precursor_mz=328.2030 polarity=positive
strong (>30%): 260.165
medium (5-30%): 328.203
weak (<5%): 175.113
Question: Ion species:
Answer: [M+H]+
Question: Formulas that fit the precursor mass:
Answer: C13H31Cl2N5 (+0.2 ppm), C16H26FN3O3 (-0.3 ppm), C12H25N9S (+1.1 ppm), C19H25N3O2 (+3.2 ppm), C14H25F4N3O (+7.2 ppm); 27 CHNOPSFCl formulas within 10 ppm
Question: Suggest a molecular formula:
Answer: C19H25N3O2
Question: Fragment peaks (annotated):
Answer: 260.165 C16H22NO2+
Question: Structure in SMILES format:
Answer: COc1ccc(C2(C(=O)NCCCn3ccnc3)CCCC2)cc1
Question: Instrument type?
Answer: Bruker timsTOF Pro 2
Question: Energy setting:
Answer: 20 eV
Question: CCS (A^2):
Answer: 180.4
